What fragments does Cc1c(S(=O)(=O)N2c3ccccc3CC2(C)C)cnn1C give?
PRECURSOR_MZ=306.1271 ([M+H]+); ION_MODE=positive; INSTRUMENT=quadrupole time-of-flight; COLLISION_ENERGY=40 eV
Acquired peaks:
132.082 100 C9H10N+, 96.069 38 C5H8N2+, 161.039 18, 131.074 13 C9H9N+, 97.076 12 C5H9N2+, 146.097 9 C10H12N+, 147.105 8 C10H13N+, 95.061 8 C5H7N2+, 117.058 5, 130.066 3 C9H8N+
